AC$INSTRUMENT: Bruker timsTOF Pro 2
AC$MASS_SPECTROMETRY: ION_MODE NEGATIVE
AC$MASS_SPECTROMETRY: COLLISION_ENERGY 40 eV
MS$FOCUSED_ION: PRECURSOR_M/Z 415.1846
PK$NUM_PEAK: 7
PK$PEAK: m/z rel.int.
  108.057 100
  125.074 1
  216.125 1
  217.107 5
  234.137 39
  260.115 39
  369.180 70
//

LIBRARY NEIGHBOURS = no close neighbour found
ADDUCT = [M+HCOO]-
CANDIDATE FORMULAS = C17H22N8O2 (-0.5 ppm), C10H27FN10S2 (+5.0 ppm), C19H28F2N2OS (-7.1 ppm), C16H29ClF2N2O3 (+7.9 ppm); 60 CHNOPSFCl formulas within 10 ppm
FORMULA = C17H22N8O2
FRAGMENTS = 369.180 C17H21N8O2-; 260.115 C12H14N5O2-; 234.137 C11H16N5O-; 108.057 C5H6N3-
SMILES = CNc1cnc(C(=O)NC2CCCC2NC(=O)c2cnc(NC)cn2)cn1
